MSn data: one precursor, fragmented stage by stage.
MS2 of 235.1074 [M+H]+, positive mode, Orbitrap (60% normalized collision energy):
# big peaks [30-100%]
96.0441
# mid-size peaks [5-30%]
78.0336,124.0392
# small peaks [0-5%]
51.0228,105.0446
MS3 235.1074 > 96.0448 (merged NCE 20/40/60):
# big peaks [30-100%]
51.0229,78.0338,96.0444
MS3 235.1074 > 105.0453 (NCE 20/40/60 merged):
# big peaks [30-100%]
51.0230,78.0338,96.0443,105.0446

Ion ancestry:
C12H15N2O3+ -(C7H9NO2)-> C5H6NO+
C12H15N2O3+ -(C6H10O3)-> C6H5N2+
formula: C12H14N2O3
smiles: C1CCN(C(=O)c2ccccn2)CC1C(=O)O
